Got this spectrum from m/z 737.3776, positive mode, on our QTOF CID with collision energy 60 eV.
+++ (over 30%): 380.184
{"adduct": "[2M+Na]+", "formula": "C21H27NO4", "fragments": "380.184 C21H27NNaO4+"}
